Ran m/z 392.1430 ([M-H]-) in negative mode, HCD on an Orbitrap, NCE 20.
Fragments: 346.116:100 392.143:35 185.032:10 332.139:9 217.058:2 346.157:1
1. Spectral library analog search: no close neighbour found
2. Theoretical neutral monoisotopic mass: 393.1511
3. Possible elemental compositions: C11H23ClF3N7O3 (-0.1 ppm), C17H23F4N3OS (+1.2 ppm), C22H23N3O2S (-2.1 ppm), C14H22ClF2N7O2 (+2.8 ppm), C12H28ClN3O9 (-2.9 ppm); 59 CHNOPSFCl formulas within 5 ppm
4. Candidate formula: C22H23N3O2S
5. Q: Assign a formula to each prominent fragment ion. 332.139 C20H18N3O2-
